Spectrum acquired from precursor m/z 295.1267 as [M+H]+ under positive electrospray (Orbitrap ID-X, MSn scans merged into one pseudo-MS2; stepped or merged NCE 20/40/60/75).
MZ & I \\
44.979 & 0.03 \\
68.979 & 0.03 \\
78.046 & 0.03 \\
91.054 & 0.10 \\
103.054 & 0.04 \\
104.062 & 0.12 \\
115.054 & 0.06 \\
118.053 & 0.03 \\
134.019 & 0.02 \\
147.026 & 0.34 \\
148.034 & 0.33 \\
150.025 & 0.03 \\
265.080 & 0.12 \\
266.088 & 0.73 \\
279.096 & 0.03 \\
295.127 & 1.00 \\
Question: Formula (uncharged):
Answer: C18H18N2S
Question: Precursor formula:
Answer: C18H19N2S+
Question: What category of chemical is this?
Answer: Thiazoles
Question: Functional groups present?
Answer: benzene ring; pyridine; thiazole
Question: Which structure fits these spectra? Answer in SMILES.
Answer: CCCc1cc(-c2nc(-c3ccc(C)cc3)cs2)ccn1
Question: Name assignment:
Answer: Fatostatin
